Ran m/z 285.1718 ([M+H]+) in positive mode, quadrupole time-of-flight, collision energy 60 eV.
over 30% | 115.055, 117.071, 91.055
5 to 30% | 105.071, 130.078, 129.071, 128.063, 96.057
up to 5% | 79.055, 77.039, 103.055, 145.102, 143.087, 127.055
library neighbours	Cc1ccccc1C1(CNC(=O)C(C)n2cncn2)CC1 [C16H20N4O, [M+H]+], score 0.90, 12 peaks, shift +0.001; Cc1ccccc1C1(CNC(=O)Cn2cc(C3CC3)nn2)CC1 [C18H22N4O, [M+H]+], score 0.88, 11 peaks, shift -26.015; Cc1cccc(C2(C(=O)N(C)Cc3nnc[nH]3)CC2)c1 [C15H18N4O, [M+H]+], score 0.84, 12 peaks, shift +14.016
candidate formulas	C16H20N4O (+2.9 ppm), C11H26FN2O3P (-7.0 ppm), C15H24O5 (+7.6 ppm), C12H26ClFN2O2 (-7.6 ppm), C13H26F2O2S (+8.3 ppm); 16 CHNOPSFCl formulas within 10 ppm
formula	C16H20N4O
fragments	117.071 C9H9+; 115.055 C9H7+; 91.055 C7H7+
groups	amide; benzene ring
smiles	Cc1ccccc1C1(C(=O)NC(C)c2nc[nH]n2)CCC1
name	1-(2-methylphenyl)-N-[1-(1H-1,2,4-triazol-3-yl)ethyl]cyclobutane-1-carboxamide
